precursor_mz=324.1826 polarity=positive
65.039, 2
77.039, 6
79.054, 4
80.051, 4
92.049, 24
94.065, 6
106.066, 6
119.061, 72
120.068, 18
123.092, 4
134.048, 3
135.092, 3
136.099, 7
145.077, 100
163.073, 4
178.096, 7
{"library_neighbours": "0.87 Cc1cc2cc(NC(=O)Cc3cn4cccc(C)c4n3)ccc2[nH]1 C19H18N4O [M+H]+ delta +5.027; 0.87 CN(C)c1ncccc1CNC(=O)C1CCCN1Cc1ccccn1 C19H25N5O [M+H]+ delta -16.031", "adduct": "[M+H]+", "neutral_mass": "323.1746", "candidate_formulas": "C18H21N5O (+2.2 ppm), C14H29NO5S (-4.1 ppm), C14H27ClFN3O2 (-7.0 ppm), C15H25N5OS (-8.2 ppm); 22 CHNOPSFCl formulas within 10 ppm", "formula": "C18H21N5O", "fragments": "145.077 C9H9N2+; 136.099 C8H12N2+; 120.068 C7H8N2+; 119.061 C7H7N2+; 92.049 C6H6N+", "smiles": "C(C(=O)NCc1ccnc(N(C)C)c1)c1cn2cccc(C)c2n1", "instrument": "Bruker timsTOF Pro 2", "collision_energy": "60 eV", "ccs": "186.1"}
